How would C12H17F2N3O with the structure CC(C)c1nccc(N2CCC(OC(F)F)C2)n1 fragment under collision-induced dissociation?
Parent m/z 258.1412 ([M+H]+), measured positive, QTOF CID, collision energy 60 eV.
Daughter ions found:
x=150.1028 y=999 <C8H12N3+>; x=174.1029 y=754 <C10H12N3+>; x=190.1343 y=520 <C11H16N3+>; x=94.0655 y=443; x=134.0718 y=347 <C7H8N3+>; x=121.0765 y=258 <C7H9N2+>; x=242.1108 y=244 <C11H14F2N3O+>; x=148.0872 y=216 <C8H10N3+>
CCS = 157.9
